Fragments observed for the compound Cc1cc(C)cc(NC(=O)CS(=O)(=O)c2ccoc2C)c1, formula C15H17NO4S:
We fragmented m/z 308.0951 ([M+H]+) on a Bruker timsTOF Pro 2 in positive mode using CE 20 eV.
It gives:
- high (>30%): 122.097 [C8H12N+]
- mid (5-30%): 144.996 [C5H5O3S+] 162.093 [C10H12NO+] 226.124 290.085 [C15H16NO3S+] 308.095 [C15H18NO4S+]
- low (<5%): 81.034 [C5H5O+] 109.029 134.097 [C9H12N+] 145.089 [C10H11N+] 226.054 [C10H12NO3S+]
Ion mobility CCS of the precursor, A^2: 173.0
